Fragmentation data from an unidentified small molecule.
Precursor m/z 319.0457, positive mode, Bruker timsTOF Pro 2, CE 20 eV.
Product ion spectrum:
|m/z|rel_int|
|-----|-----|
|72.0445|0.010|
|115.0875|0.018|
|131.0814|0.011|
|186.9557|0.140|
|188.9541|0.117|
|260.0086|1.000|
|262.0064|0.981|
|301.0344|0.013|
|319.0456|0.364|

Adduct [M+H]+ -> M = 319.0457 - 1.0073 = 318.0384 Da
Elemental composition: C12H16BrFN2O2, +1.6 ppm, RDBE 5.
Key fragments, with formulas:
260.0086 C10H12BrFNO+, loss of C2H5NO
186.9557 C7H5BrF+, loss of C5H12N2O2
Everything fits CNC(=O)CN(CCO)Cc1cc(Br)ccc1F, a C12H16BrFN2O2 molecule.
